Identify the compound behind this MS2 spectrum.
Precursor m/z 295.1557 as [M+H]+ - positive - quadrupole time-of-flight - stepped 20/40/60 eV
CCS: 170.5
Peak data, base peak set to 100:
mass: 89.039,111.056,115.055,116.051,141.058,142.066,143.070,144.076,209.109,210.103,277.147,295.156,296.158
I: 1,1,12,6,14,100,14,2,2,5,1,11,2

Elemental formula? C17H18N4O. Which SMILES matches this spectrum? OC1CC(NCc2ccc3ncccc3c2)C1n1cccn1. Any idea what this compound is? (1R,2R,3S)-2-(1H-pyrazol-1-yl)-3-{[(quinolin-6-yl)methyl]amino}cyclobutan-1-ol.
